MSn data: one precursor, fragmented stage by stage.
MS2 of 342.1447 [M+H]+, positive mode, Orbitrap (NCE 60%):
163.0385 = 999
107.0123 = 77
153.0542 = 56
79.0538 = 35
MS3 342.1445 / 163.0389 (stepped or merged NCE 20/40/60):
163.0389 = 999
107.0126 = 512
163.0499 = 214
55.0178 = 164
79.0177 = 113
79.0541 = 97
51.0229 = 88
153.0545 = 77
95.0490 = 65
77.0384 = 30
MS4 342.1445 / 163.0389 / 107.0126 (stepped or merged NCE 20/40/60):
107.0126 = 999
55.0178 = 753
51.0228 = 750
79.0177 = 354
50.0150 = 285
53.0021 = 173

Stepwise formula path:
C18H20N3O4+, minus C9H13N3O gives C9H7O3+, minus C3H4O gives C6H3O2+
FORMULA: C18H19N3O4
SMILES: Cc1ccc(C(=O)NCCNC(=O)c2ccc3c(c2)OCCO3)cn1
